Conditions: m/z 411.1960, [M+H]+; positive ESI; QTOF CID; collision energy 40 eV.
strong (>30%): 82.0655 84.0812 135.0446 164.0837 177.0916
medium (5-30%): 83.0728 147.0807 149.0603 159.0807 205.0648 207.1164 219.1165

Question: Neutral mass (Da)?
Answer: 410.1875
Question: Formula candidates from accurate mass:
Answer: C12H30Cl2F2N8O (-0.1 ppm), C20H30N2O5S (+2.9 ppm), C26H25F3O (+7.2 ppm), C25H28ClFN2 (-9.2 ppm); 118 CHNOPSFCl formulas within 10 ppm
Question: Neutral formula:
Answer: C20H30N2O5S
Question: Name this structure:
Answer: N-(1-{2-[(2,2-dimethyl-2,3-dihydro-1-benzofuran-7-yl)oxy]acetyl}piperidin-4-yl)propane-1-sulfonamide
Question: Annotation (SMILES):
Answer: CCCS(=O)(=O)NC1CCN(C(=O)COc2cccc3c2OC(C)(C)C3)CC1
